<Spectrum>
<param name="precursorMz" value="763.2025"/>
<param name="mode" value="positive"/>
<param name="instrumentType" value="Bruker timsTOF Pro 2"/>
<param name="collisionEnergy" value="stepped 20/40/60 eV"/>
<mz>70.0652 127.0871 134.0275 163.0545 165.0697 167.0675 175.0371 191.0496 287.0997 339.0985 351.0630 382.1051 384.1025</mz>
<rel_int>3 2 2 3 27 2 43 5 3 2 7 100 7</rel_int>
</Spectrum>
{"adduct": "[2M+H]+", "neutral_mass": "381.0970", "formula": "C14H18F3N3O4S", "fragments": "70.0652 C4H8N+", "smiles": "N(Cc1ccc(OC(F)(F)F)cc1)C(=O)N1CCC(S(=O)(=O)NC)C1"}
